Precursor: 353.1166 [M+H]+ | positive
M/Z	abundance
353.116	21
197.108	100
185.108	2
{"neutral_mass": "352.1091", "formula": "C19H17ClN4O", "precursor_ion": "C19H18ClN4O+", "fragments": "197.108 C13H13N2+", "groups": "amide, benzene ring, pyridine, pyrazole, aryl chloride", "smiles": "O=C(NCc1nn(-c2ccccc2)c2c1CCC2)c1cc(Cl)ccn1", "instrument": "Bruker timsTOF Pro 2", "collision_energy": "20 eV", "ccs": "186.8"}
